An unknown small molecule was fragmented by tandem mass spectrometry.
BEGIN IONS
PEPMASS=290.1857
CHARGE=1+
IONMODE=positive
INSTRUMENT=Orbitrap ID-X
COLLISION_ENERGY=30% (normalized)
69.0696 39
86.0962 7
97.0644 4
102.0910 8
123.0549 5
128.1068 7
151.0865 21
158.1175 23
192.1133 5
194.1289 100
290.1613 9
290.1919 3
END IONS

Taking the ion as [M+H]+, the neutral mass is 290.1857 - 1.0073 = 289.1784 Da.
Accurate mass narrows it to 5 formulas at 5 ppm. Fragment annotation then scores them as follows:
C11H24ClN7 +0.9 ppm, 78%
C16H23N3O2 -2.1 ppm, 100%
C11H23F4N3O +2.4 ppm, 7%
C9H20FN9O +3.2 ppm, 89%
C9H23N9S -4.5 ppm, 21%
The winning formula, C16H23N3O2, shows a -2.1 ppm deviation and RDBE 7.
My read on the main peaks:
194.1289 C10H16N3O+, loss of C6H8O
192.1133 C10H14N3O+, loss of C6H10O
151.0865 C8H11N2O+, loss of C8H13NO
123.0549 C6H7N2O+, loss of C10H17NO
97.0644 C6H9O+, loss of C10H15N3O
86.0962 C5H12N+, loss of C11H12N2O2
69.0696 C5H9+, loss of C11H15N3O2
Cleaved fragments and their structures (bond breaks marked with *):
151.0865 *NCCc1ccnc(OC)c1
Answer: C16H23N3O2, COc1cc(CCNC(=O)C23CCCC2NCC3)ccn1
